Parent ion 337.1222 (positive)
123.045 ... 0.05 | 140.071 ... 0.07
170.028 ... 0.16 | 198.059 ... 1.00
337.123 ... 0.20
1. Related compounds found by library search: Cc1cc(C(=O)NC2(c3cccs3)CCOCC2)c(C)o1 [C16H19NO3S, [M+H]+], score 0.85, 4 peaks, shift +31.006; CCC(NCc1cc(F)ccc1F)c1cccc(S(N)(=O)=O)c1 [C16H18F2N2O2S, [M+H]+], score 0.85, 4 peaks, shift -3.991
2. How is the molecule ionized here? [M+H]+
3. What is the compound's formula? C16H20N2O4S
4. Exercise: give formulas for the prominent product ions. 198.059 C9H12NO2S+; 170.028 C7H8NO2S+; 140.071 C7H10NO2+
5. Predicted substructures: ester; amide; furan; thiazole
6. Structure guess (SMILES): CCOC(=O)c1sc(C(C)NC(=O)c2ccc(CC)o2)nc1C
7. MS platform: Bruker timsTOF Pro 2
8. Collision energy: 20 eV
9. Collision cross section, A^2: 182.8
